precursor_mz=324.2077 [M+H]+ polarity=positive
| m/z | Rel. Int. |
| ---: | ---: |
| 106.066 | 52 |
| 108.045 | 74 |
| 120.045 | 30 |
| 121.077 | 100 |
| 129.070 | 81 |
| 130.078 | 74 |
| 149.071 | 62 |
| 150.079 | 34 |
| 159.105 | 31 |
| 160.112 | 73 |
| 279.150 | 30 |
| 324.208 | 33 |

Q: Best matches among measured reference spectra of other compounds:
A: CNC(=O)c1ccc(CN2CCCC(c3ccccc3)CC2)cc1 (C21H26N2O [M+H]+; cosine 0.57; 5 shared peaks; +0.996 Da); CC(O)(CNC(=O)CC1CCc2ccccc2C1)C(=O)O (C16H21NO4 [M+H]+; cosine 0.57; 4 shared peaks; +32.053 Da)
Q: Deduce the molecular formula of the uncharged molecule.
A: C20H25N3O
Q: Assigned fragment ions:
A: 129.070 C10H9+; 121.077 C7H9N2+; 108.045 C6H6NO+
Q: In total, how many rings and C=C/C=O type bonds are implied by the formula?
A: 10
Q: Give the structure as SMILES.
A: C1CC(N(C)C(=O)c2ccc(CN(C)C)nc2)Cc2ccccc21
Q: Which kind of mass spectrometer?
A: Bruker timsTOF Pro 2
Q: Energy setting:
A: 40 eV
Q: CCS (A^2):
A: 190.7
